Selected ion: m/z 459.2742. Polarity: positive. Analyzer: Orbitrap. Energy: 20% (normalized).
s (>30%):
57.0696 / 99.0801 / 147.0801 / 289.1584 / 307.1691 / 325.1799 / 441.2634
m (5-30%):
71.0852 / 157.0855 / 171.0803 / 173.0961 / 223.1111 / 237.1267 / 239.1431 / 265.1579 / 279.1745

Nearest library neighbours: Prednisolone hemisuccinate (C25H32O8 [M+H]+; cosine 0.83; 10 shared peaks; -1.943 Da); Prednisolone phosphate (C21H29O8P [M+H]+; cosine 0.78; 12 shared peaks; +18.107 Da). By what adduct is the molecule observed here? [M+H]+. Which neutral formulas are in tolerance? C27H38O6 (+0.2 ppm), C19H41F2N4O2PS (+2.9 ppm), C15H33F3N10O3 (-4.4 ppm); 54 CHNOPSFCl formulas within 5 ppm. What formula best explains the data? C27H38O6. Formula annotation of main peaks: 325.1799 C21H25O3+, 307.1691 C21H23O2+, 289.1584 C21H21O+, 147.0801 C10H11O+, 99.0801 C6H11O+. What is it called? prednisolone tebutate. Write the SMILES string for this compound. CC(C)(C)CC(=O)OCC(=O)C1(O)CCC2C3CCC4=CC(=O)C=CC4(C)C3C(O)CC21C.
